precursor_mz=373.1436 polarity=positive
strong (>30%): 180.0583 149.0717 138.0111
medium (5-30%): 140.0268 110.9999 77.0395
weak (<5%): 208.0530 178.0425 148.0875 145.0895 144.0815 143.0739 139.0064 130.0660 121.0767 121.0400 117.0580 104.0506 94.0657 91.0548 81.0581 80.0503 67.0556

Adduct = [M+H]+
Neutral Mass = 372.1353
Formula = C19H21ClN4O2
Diagnostic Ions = 77.0395 = phenyl
Groups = amide; lactam; benzene ring; pyrazole; aryl chloride
Name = N-[1-(2-chlorophenyl)-2-oxopiperidin-3-yl]-4,5,6,7-tetrahydro-2H-indazole-3-carboxamide
Smiles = O=C(NC1CCCN(c2ccccc2Cl)C1=O)c1[nH]nc2c1CCCC2
Instrument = Bruker timsTOF Pro 2
Collision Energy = 60 eV
Ccs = 189.6
